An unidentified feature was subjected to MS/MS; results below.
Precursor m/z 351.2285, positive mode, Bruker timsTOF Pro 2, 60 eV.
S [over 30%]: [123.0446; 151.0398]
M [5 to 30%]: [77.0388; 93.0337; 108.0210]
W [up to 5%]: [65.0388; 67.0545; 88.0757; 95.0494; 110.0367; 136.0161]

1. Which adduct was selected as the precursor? [M+H]+
2. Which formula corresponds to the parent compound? C19H30N2O4
3. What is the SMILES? COc1cc(C(=O)NCC(C)(C)N2CCOCC2)ccc1OC(C)C
